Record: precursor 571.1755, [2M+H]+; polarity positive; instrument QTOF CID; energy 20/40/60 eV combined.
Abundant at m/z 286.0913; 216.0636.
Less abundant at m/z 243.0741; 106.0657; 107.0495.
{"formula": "C11H10F3N5O", "smiles": "O=C(CC(F)(F)F)Nc1ccc(Cc2nnn[nH]2)cc1", "name": "3,3,3-trifluoro-N-{4-[(1H-1,2,3,4-tetrazol-5-yl)methyl]phenyl}propanamide"}
